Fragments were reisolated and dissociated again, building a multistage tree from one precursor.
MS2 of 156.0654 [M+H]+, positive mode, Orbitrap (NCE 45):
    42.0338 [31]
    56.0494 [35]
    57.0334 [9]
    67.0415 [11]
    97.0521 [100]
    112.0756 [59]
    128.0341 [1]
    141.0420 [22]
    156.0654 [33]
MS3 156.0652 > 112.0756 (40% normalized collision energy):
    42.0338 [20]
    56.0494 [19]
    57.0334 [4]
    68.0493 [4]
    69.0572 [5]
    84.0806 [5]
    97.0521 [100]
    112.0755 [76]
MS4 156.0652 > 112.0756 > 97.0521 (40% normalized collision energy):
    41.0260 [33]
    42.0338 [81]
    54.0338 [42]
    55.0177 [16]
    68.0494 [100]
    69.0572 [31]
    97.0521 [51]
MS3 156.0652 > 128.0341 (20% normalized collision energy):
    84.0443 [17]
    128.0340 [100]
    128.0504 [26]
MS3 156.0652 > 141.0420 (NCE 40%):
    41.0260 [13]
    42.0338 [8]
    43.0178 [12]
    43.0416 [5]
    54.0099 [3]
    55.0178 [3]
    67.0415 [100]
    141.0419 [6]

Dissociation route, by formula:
C7H10NO3+ -(CO2)-> C6H10NO+ -(CH3)-> C5H7NO+
C7H10NO3+ -(C2H4)-> C5H6NO3+
C7H10NO3+ -(CH3)-> C6H7NO3+
Predicted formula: C7H9NO3. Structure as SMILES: CCc1nc(C)c(C(=O)O)o1.
